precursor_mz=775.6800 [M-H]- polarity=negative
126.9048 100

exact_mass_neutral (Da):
776.6867
Elemental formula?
C15H11I4NO4
Peak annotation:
126.9048 I-
Diagnostic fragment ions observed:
126.9048 = iodide
How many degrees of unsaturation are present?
9
Into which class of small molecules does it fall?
Carboxylic acids and derivatives / Amino acids, peptides, and analogues
Functional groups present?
carboxylic acid, phenol, primary amine, benzene ring
Annotated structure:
NC(Cc1cc(I)c(Oc2cc(I)c(O)c(I)c2)c(I)c1)C(=O)O
Library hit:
D-Thyroxine
MS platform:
Orbitrap ID-X, MSn scans merged into one pseudo-MS2
Energy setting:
stepped or merged NCE 20/30/40/60
